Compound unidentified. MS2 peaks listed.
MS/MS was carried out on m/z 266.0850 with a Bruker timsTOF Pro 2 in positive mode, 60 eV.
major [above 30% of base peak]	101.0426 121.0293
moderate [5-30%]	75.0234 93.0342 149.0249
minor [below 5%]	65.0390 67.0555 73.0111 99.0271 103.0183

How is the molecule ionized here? [M+H]+. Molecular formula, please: C13H15NO3S. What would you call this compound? 3-{[(thiolan-2-yl)methyl]carbamoyl}benzoic acid. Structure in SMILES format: C1CCC(CNC(=O)c2cccc(C(=O)O)c2)S1.
